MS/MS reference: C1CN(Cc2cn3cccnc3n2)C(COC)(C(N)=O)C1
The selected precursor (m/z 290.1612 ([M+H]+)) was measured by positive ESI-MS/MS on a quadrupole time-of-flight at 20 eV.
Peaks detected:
strong (>30%): 245.1404 [C13H17N4O+]
medium (5-30%): 132.0560 [C7H6N3+] 213.1139 [C12H13N4+] 258.1357 [C13H16N5O+] 290.1617 [C14H20N5O2+]
CCS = 164.7
